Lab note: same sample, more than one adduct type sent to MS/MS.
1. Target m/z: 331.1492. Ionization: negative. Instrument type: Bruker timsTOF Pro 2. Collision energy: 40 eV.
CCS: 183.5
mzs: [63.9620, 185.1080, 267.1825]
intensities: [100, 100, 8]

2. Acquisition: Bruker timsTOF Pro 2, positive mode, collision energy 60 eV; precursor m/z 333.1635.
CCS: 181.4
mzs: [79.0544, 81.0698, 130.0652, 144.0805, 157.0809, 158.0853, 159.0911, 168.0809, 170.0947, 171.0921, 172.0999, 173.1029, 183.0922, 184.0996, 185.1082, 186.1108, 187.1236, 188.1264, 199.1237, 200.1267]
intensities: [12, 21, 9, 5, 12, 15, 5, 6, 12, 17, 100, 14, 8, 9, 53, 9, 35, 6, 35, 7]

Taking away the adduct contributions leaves 332.1565 from 331.1492 as [M-H]-; 332.1562 from 333.1635 as [M+H]+.
FORMULA: C18H24N2O2S
FRAGMENTS: from the [M-H]- precursor, 185.1080 C12H13N2-; 63.9620 O2S-
SMILES: CCc1c(C)nc2ccccc2c1NCC1CCS(=O)(=O)CC1
